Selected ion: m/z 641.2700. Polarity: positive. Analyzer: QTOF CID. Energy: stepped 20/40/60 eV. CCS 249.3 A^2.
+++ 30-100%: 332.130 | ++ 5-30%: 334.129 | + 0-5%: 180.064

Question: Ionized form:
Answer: [2M+Na]+
Question: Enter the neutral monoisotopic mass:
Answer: 309.1399
Question: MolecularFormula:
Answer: C16H23NO3S
Question: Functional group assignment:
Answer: carboxylic acid; amide; thiophene
Question: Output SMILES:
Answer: CC(C)CC(NC(=O)C1CCC(C(=O)O)C1)c1cccs1
